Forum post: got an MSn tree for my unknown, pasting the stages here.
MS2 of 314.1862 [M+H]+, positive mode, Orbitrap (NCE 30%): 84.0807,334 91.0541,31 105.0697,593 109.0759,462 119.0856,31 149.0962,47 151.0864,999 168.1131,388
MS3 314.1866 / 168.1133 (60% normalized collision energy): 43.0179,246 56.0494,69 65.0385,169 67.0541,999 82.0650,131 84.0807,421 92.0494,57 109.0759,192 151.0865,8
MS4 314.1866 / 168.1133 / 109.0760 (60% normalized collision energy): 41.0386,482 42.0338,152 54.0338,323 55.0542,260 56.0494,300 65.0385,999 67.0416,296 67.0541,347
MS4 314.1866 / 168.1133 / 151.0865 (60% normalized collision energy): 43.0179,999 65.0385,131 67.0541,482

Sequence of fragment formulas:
C18H24N3O2+, minus C10H10O gives C8H14N3O+, minus C2H5NO gives C6H9N2+
C18H24N3O2+, minus C10H10O gives C8H14N3O+, minus H3N gives C8H11N2O+
FORMULA: C18H23N3O2
SMILES: CC(CC(=O)NC1(c2noc(C)n2)CCCC1)c1ccccc1
